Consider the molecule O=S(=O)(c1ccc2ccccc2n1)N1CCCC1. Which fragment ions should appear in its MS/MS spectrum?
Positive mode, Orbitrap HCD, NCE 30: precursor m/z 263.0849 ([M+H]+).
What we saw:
Dominant [> 30 %]: [146.060 / 118.032 / 263.085]
Intermediate [5–30 %]: [55.054 / 199.123 / 128.049 / 70.065 / 130.065]
Minor [≤ 5 %]: [197.107 / 157.076]
